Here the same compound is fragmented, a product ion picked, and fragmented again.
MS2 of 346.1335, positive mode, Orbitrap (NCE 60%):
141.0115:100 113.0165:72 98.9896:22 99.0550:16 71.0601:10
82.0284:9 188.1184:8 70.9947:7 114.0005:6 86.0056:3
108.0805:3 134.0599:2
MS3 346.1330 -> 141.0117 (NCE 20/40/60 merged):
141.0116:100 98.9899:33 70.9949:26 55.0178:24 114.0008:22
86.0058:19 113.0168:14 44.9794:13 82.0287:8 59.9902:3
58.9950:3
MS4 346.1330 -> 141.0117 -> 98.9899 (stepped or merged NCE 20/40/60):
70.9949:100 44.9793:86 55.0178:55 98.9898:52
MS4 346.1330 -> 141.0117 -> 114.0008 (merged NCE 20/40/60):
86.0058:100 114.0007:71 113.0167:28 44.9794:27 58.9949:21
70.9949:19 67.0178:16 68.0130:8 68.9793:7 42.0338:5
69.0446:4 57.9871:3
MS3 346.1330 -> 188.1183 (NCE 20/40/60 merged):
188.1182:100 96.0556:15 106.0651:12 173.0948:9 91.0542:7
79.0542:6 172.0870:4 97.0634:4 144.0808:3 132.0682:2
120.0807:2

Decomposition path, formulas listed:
C16H20N5O2S+ -(C11H15N3O)-> C5H5N2OS+ -(CH2N2)-> C4H3OS+
C16H20N5O2S+ -(C11H15N3O)-> C5H5N2OS+ -(CHN)-> C4H4NOS+
C16H20N5O2S+ -(C5H6N2O2S)-> C11H14N3+
Q: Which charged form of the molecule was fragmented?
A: [M+H]+
Q: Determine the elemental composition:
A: C16H19N5O2S
Q: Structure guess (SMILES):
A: CC(CC(=O)Nc1ccccc1C)=NNC(=O)Cc1csc(N)n1
